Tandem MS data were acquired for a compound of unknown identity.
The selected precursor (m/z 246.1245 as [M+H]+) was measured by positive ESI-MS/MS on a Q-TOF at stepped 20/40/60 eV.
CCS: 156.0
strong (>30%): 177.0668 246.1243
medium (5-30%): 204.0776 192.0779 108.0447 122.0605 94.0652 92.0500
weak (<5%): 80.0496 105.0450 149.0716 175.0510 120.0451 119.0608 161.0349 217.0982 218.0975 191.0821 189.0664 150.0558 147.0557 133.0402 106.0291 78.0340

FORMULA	C13H15N3O2
SMILES	O=C(c1cc(C)nc2onc(C)c12)N1CCCC1
